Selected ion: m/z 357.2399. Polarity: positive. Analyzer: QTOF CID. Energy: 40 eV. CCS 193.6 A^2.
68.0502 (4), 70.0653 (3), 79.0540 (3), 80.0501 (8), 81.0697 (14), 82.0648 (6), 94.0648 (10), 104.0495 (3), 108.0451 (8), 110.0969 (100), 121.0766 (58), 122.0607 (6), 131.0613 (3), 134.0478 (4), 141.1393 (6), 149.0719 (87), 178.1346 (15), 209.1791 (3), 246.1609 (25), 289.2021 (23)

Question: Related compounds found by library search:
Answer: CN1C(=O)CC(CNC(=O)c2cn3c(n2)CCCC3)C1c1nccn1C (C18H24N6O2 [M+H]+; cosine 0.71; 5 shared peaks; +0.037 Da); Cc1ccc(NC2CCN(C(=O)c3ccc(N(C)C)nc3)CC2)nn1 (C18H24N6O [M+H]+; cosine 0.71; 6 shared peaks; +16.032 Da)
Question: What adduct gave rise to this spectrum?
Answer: [M+H]+
Question: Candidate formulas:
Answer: C19H28N6O (+0.5 ppm), C19H36N2S2 (+1.8 ppm), C16H29FN6O2 (-2.7 ppm), C18H33ClN4O (-4.7 ppm), C15H34ClFN4O2 (-7.9 ppm); 28 CHNOPSFCl formulas within 10 ppm
Question: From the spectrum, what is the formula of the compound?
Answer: C19H28N6O
Question: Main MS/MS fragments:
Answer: 289.2021 C16H25N4O+, 246.1609 C14H20N3O+, 178.1346 C10H16N3+, 149.0719 C8H9N2O+, 121.0766 C7H9N2+, 110.0969 C7H12N+, 94.0648 C6H8N+, 81.0697 C6H9+
Question: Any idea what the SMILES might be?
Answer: CN(C(=O)C1CC1c1cnn(C)c1)C1CCN(CCn2cccn2)CC1
